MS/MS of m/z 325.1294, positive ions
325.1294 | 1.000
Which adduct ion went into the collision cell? [M+H]+. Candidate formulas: C17H16N4O3 (-0.4 ppm), C12H16F4N4O2 (+3.7 ppm), C16H20O7 (+3.8 ppm); 25 CHNOPSFCl formulas within 5 ppm. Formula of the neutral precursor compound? C17H16N4O3. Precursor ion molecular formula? C17H17N4O3+. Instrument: Orbitrap ID-X. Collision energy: NCE 20.
